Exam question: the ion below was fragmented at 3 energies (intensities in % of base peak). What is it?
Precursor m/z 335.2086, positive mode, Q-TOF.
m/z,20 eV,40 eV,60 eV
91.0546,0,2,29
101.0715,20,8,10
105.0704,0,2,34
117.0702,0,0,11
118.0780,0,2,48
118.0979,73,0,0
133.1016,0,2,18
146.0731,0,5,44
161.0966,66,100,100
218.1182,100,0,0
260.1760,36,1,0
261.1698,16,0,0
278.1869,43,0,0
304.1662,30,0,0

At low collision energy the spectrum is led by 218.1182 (C13H16NO2+); at high energy, 161.0966 (C11H13O+) takes over.
Adduct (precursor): [M+H]+. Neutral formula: C17H26N4O3. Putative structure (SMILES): CNC(=O)NCCNC(=O)CNC(=O)c1ccc(C(C)(C)C)cc1.
